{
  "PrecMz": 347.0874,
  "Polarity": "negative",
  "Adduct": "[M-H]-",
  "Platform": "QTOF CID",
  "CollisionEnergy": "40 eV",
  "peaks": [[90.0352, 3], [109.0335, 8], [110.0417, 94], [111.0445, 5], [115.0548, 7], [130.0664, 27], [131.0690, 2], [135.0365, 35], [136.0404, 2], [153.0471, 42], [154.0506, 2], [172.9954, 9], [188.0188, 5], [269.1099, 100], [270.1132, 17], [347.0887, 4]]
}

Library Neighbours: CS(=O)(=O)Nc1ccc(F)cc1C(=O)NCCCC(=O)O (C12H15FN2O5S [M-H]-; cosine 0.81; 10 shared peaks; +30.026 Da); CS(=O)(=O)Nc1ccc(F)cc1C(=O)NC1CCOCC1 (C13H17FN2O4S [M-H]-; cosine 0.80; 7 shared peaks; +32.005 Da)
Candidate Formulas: C17H14F6O (-0.6 ppm), C17H17FN2O3S (+0.8 ppm), C10H25N2O5PS2 (+1.2 ppm); 108 CHNOPSFCl formulas within 10 ppm
Formula: C17H17FN2O3S
Smiles: CS(=O)(=O)Nc1ccc(F)cc1C(=O)NC1CCc2ccccc21
